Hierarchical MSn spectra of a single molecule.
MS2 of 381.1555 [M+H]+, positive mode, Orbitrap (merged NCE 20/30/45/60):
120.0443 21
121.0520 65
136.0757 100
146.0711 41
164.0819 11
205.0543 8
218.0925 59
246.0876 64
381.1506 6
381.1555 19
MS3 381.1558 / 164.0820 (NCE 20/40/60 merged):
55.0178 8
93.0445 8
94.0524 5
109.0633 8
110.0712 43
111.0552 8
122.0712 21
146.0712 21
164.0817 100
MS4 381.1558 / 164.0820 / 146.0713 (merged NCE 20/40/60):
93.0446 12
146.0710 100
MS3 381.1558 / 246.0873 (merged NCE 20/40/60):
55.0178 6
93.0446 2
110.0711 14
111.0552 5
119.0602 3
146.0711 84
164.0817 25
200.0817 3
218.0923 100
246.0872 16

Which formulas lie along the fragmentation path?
C20H21N4O4+, minus C12H11NO3 gives C8H10N3O+, minus H2O gives C8H8N3+
C20H21N4O4+, minus C8H9NO gives C12H12N3O3+
FORMULA	C20H20N4O4
SMILES	COc1ccccc1N1CC(C(=O)N2CCC(=O)Nc3ccncc32)CC1=O
